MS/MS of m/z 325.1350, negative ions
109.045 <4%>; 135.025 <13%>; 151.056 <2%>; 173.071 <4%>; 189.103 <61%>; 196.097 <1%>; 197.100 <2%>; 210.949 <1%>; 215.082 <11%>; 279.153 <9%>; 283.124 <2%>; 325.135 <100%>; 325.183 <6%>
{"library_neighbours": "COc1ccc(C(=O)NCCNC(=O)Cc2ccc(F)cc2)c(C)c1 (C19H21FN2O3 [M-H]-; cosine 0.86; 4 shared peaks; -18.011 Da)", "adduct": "[M-H]-", "candidate_formulas": "C16H23ClF4 (-0.5 ppm), C19H19FN2O2 (-2.4 ppm), C12H24FN2O5P (+4.9 ppm); 23 CHNOPSFCl formulas within 5 ppm", "formula": "C19H19FN2O2", "smiles": "Fc1cccc(CC(=O)N2CCCc3c(NC(C)=O)cccc32)c1", "instrument": "Orbitrap ID-X", "collision_energy": "20% (normalized)"}
